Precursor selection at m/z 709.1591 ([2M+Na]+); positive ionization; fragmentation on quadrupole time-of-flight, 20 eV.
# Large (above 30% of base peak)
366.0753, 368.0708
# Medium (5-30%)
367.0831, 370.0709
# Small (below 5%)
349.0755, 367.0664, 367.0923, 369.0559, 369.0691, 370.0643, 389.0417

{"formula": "C15H19Cl2N3O2", "rdbe": "7"}
